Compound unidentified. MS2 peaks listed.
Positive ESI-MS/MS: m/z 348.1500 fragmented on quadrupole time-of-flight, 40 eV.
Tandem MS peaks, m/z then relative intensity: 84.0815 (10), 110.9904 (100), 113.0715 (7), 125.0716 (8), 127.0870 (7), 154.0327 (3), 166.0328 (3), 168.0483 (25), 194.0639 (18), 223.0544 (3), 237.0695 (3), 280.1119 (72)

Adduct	[M+H]+
Formula	C16H21N5O2S
Name	N-[2-(1H-imidazol-1-yl)ethyl]-4-(thiophene-3-carbonyl)-1,4-diazepane-1-carboxamide
Smiles	O=C(NCCn1ccnc1)N1CCCN(C(=O)c2ccsc2)CC1
